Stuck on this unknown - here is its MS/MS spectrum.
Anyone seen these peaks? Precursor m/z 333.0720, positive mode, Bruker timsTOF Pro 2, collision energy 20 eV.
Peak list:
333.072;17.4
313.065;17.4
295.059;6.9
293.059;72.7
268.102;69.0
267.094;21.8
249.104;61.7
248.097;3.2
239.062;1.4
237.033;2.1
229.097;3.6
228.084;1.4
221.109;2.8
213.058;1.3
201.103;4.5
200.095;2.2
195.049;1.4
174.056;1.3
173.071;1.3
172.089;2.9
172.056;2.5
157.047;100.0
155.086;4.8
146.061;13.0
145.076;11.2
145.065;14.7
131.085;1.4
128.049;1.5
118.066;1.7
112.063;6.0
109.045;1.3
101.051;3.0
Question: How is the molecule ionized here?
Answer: [M+H]+
Question: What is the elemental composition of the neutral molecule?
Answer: C13H14F2N2O4S
Question: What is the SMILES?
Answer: CCc1nnc(CS(=O)(=O)Cc2cccc(OC(F)F)c2)o1
Question: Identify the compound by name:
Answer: 2-({[3-(difluoromethoxy)phenyl]methanesulfonyl}methyl)-5-ethyl-1,3,4-oxadiazole
